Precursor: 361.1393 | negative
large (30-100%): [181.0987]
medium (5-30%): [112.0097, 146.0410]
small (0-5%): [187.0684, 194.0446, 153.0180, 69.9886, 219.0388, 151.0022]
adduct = [M-H]-
formula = C19H23FN2O2S
name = N-{5-[(4-fluorophenyl)methyl]-4-methyl-1,3-thiazol-2-yl}-2,6-dimethyloxane-4-carboxamide
smiles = Cc1nc(NC(=O)C2CC(C)OC(C)C2)sc1Cc1ccc(F)cc1
instrument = Bruker timsTOF Pro 2
collision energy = 60 eV
ccs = 200.2
